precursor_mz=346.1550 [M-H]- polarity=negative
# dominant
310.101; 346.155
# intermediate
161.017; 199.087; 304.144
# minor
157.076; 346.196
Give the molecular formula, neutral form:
C21H21N3O2
Formula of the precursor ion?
C21H20N3O2-
Assign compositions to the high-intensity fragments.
304.144 C19H18N3O-, 199.087 C12H11N2O-, 157.076 C10H9N2-
Which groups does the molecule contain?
amide, benzene ring, pyridine
Substance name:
7-ACETAMIDO-2-METHYL-N-(1-PHENYLETHYL)QUINOLINE-5-CARBOXAMIDE
Structure, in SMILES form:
CC(=O)Nc1cc(C(=O)NC(C)c2ccccc2)c2ccc(C)nc2c1
Instrument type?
Orbitrap ID-X
Collision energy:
20% (normalized)
